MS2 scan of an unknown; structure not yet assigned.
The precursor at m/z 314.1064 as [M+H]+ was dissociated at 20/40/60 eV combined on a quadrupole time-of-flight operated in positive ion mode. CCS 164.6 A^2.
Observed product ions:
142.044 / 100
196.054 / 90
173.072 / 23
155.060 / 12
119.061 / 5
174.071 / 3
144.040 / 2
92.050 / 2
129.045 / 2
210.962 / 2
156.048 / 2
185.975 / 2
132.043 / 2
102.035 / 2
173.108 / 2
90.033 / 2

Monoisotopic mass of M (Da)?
313.0997
Any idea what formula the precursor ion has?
C15H16N5OS+
Which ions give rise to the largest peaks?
196.054 C8H10N3OS+, 173.072 C10H9N2O+, 155.060 C10H7N2+, 142.044 C5H8N3S+, 119.061 C7H7N2+
Peak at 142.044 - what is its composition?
C5H8N3S+
Loss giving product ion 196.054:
C7H6N2
Formula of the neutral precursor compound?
C15H15N5OS
Total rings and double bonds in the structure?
11
Moieties:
amide; nitrile; thioether; benzene ring
Structure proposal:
N#Cc1ccccc1NC(=O)CCSc1nncn1C1CC1
